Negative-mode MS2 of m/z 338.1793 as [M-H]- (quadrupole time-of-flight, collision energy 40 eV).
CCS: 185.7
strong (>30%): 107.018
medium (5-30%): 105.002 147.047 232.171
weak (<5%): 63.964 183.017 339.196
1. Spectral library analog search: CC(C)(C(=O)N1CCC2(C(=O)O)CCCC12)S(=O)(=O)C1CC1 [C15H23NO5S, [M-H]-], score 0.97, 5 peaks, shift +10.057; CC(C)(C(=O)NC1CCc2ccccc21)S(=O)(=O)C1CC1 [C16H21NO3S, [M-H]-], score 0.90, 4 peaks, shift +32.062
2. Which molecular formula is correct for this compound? C18H29NO3S
3. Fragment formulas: 232.171 C15H22NO-; 147.047 C6H11O2S-; 107.018 C3H7O2S-; 105.002 C3H5O2S-
4. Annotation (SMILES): CC(C)(C(=O)NCC1C2CC3CC(C2)CC1C3)S(=O)(=O)C1CC1
